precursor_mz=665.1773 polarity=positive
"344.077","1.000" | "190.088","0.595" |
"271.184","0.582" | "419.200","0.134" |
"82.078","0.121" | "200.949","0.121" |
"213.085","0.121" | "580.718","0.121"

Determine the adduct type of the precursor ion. [2M+Na]+. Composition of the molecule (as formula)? C15H13F2N3O3. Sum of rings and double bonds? 10. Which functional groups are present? carboxylic acid, amide, benzene ring, pyrazole, aryl fluoride. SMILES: O=C(O)c1cc(NC(=O)C2(c3c(F)cccc3F)CCC2)n[nH]1. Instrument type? Bruker timsTOF Pro 2. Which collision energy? 60 eV. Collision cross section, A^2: 258.4.
